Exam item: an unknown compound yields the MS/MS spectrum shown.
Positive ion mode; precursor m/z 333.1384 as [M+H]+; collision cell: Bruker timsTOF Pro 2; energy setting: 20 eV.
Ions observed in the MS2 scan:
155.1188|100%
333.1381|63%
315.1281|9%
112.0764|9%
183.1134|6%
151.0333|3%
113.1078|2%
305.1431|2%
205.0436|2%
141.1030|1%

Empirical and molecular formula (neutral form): C16H20N4O2S
In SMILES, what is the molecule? CC(C(=O)Nc1nc2ccccc2s1)N1CCC(=O)N(C)CC1
